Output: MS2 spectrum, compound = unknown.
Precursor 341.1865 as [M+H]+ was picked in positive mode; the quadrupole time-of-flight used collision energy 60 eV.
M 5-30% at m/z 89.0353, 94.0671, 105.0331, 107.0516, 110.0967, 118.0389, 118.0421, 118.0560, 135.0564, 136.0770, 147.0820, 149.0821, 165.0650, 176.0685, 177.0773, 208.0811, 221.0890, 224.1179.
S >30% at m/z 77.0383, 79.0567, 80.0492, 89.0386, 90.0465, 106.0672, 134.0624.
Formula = C20H24N2O3
Groups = amide, phenol, benzene ring
Smiles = CC(=O)NCc1ccc(C(=O)Nc2cc(C(C)(C)C)ccc2O)cc1
